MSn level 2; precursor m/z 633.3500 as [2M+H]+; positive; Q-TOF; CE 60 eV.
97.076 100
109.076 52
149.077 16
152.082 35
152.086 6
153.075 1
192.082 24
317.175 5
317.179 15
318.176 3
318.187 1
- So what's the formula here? C17H21FN4O
- What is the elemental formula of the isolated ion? C34H43F2N8O2+
- What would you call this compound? N-[(1,5-dimethyl-1H-pyrazol-4-yl)methyl]-2-(4-fluorophenyl)pyrrolidine-1-carboxamide
- Proposed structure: Cc1c(CNC(=O)N2CCCC2c2ccc(F)cc2)cnn1C
